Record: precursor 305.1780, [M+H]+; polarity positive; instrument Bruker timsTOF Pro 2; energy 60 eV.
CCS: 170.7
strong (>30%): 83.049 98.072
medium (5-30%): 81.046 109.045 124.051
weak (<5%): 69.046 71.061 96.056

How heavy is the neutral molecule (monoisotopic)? 304.1699
What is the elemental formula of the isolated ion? C16H22FN4O+
Identify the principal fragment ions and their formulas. 124.051 C5H6N3O+; 109.045 C7H6F+; 98.072 C4H8N3+; 83.049 C5H7O+
Looking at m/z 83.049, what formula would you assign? C5H7O+
m/z 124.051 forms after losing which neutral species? C11H16FN
Key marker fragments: 109.045 = fluorobenzyl
Chemical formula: C16H21FN4O
What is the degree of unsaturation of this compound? 8
Detected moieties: urea; benzene ring; pyrazole; aryl fluoride
Annotation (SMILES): CC(C)C(Cc1ccc(F)cc1)NC(=O)Nc1ccnn1C
